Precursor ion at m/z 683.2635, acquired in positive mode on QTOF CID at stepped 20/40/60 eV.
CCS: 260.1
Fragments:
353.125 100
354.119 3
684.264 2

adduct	[2M+Na]+
formula	C13H22N4O4S
